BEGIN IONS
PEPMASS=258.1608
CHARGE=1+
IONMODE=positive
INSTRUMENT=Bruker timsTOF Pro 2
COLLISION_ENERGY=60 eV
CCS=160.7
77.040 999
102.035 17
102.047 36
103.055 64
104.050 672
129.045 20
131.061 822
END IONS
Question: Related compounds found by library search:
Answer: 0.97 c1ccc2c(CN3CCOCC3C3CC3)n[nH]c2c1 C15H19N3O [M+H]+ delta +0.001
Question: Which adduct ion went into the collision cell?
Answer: [M+H]+
Question: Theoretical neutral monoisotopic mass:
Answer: 257.1528
Question: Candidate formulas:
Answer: C7H21ClFN7 (+1.6 ppm), C15H19N3O (+2.8 ppm), C9H21F2N3O3 (-6.1 ppm), C10H19F4N3 (+7.8 ppm); 8 CHNOPSFCl formulas within 10 ppm
Question: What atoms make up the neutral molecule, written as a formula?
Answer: C15H19N3O
Question: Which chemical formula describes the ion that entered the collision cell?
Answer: C15H20N3O+
Question: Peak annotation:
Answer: 131.061 C8H7N2+; 77.040 C6H5+
Question: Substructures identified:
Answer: tertiary amine; benzene ring; morpholine; pyrazole
Question: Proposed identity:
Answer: 5-[(1H-indazol-3-yl)methyl]-8-oxa-5-azaspiro[3.5]nonane
Question: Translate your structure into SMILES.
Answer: c1ccc2c(CN3CCOCC34CCC4)n[nH]c2c1
